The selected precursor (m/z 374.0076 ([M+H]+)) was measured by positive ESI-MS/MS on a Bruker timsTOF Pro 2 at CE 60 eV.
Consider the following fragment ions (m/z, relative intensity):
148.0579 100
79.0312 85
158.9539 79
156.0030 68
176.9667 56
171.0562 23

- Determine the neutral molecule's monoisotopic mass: 372.9993
- Any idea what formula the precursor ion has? C14H15BrClFN3O+
- Major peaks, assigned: 158.9539 C4H4BrN2+, 156.0030 C7H4ClFN+
- Note: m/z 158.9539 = C4H4BrN2+
- Neutral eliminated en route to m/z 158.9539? C10H11ClFNO
- Give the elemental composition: C14H14BrClFN3O
- Total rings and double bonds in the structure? 8
- Structural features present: tertiary amine; benzene ring; morpholine; pyrazole; aryl fluoride; aryl chloride; aryl bromide
- Which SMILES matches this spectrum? Fc1ccc(C2CN(Cc3[nH]ncc3Br)CCO2)cc1Cl
